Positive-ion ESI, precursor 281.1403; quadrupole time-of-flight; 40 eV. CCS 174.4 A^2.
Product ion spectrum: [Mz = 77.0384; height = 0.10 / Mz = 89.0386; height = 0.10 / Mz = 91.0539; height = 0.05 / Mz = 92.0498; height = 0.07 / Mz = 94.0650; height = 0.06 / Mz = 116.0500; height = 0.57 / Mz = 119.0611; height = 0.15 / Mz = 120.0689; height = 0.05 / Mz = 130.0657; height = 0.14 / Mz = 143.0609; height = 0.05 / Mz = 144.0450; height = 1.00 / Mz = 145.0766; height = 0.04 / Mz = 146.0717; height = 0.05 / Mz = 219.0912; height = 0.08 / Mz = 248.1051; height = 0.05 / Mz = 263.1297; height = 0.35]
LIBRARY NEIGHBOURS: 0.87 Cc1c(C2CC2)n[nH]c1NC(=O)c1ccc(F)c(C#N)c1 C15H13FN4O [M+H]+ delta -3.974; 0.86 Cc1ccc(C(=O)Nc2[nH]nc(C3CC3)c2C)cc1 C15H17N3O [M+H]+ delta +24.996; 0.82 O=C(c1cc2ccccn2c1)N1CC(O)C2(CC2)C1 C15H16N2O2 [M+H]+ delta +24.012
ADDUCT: [M+H]+
FORMULA: C16H16N4O
NEUTRAL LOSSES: H2O (water) to 263.1297
SMILES: Cc1ccc(C(=O)Nc2[nH]nc(C3CC3)c2C)cc1C#N
